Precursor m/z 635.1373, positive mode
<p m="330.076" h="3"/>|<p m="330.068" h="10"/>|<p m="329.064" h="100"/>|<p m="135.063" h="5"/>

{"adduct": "[2M+Na]+", "neutral_mass": "306.0744", "formula": "C11H11ClN8O", "fragments": "329.064 C11H11ClN8NaO+", "instrument": "Bruker timsTOF Pro 2", "collision_energy": "20 eV", "ccs": "256.2"}
